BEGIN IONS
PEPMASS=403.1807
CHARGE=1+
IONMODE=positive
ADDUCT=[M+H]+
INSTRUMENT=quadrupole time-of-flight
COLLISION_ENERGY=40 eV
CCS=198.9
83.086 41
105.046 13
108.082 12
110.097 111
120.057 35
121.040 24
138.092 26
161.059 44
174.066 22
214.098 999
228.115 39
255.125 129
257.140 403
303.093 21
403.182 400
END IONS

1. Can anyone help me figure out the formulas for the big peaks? 257.140 C14H17N4O+, 255.125 C14H15N4O+, 214.098 C12H12N3O+
2. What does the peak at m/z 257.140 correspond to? C14H17N4O+
3. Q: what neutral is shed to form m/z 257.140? C6H10O2S
4. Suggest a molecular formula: C20H26N4O3S
5. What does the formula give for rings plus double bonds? 10
6. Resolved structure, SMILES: C(C1CCCC1)S(=O)(=O)N1CC2CCCC2(c2nc(-c3cccnc3)no2)C1
